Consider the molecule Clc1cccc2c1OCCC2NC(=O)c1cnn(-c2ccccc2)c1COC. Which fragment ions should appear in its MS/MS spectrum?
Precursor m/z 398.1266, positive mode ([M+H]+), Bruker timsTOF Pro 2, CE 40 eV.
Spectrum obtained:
m=103.055 h=12, m=130.066 h=6, m=131.051 h=4, m=132.058 h=11, m=139.032 h=37, m=155.061 h=4, m=157.077 h=50, m=167.027 h=99, m=183.056 h=100, m=200.083 h=43, m=311.060 h=3
Ion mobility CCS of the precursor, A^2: 200.4
